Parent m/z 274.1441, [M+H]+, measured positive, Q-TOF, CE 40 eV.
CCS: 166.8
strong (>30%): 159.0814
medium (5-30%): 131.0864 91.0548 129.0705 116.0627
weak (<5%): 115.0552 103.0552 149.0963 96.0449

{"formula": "C16H19NO3", "name": "1-(5,6,7,8-tetrahydronaphthalene-2-carbonyl)pyrrolidine-3-carboxylic acid", "smiles": "C1CCc2ccc(C(=O)N3CCC(C(=O)O)C3)cc2C1"}
